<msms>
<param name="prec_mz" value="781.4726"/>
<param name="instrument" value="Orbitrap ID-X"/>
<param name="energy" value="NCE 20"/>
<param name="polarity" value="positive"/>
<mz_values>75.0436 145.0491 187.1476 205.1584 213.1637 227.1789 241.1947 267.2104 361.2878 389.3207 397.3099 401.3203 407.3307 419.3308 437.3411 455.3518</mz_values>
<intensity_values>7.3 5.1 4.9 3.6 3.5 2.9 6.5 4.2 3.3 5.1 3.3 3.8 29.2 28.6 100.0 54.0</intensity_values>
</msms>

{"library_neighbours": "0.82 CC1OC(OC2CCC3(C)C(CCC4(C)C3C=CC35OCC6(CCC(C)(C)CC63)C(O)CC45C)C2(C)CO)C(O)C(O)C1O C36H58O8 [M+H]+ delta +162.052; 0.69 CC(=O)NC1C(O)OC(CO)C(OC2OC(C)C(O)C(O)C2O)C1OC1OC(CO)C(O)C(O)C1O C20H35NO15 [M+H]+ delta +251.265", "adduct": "[M+H]+", "neutral_mass": "780.4660", "formula": "C42H68O13", "np_class": "Terpenoids > Triterpenoids", "smiles": "CC1OC(OC2CCC3(C)C(CCC4(C)C3C=CC3=C5CC(C)(C)CCC5(CO)C(O)CC34C)C2(C)CO)C(O)C(OC2OC(CO)C(O)C(O)C2O)C1O", "name": "saikosaponin B", "reported_from": "Bupleurum falcatum, Bupleurum smithii, Bupleurum chinense"}
